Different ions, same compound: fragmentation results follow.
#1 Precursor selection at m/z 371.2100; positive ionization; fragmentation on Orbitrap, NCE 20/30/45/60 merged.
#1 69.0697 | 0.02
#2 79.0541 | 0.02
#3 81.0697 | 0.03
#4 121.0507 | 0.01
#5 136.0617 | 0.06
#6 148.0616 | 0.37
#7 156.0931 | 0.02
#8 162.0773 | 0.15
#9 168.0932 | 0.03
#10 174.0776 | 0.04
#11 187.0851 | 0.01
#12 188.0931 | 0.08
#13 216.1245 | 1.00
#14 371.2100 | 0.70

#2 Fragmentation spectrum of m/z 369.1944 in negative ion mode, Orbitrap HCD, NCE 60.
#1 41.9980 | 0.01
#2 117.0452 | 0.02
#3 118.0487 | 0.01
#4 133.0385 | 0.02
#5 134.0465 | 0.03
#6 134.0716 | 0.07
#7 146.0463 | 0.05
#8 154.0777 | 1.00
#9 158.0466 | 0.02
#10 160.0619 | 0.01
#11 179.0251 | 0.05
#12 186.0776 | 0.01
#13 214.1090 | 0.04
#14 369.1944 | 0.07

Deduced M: 370.2027 from 371.2100 as [M+H]+, 370.2017 from 369.1944 as [M-H]-.
Top-ranked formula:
C18H23FN8
Which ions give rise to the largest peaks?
from the [M+H]+ precursor, 216.1245 C11H14N5+, 188.0931 C9H10N5+, 162.0773 C7H8N5+, 148.0616 C6H6N5+, 136.0617 C5H6N5+
Compound:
6-ethyl-5-fluoro-N-methyl-N-{[1-(9H-purin-6-yl)piperidin-4-yl]methyl}pyrimidin-4-amine
Q: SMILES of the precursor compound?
CCc1ncnc(N(C)CC2CCN(c3ncnc4nc[nH]c34)CC2)c1F
